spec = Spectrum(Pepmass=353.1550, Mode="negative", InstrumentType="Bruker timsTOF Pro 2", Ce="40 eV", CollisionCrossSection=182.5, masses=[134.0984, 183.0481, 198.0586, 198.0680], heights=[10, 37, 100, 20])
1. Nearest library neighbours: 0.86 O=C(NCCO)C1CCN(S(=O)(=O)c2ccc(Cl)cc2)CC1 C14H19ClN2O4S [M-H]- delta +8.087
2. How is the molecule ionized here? [M-H]-
3. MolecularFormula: C17H26N2O4S
4. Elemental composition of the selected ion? C17H25N2O4S-
5. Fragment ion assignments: 198.0586 C9H12NO2S-; 183.0481 C9H11O2S-
6. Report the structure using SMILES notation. CC(C)c1ccc(S(=O)(=O)N2CCC(C(=O)NCCO)CC2)cc1
